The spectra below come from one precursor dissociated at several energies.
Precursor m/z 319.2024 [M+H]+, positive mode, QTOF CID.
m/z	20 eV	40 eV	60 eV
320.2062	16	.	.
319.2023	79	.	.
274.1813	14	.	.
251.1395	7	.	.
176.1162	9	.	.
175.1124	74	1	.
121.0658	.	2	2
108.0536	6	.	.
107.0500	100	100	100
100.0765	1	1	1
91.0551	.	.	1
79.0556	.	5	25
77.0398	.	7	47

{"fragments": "274.1813 C17H24NO2+, 175.1124 C12H15O+, 107.0500 C7H7O+, 79.0556 C6H7+, 77.0398 C6H5+", "formula": "C18H26N2O3", "smiles": "COC1CC(C(N)=O)N(Cc2ccccc2OC2CCCC2)C1"}
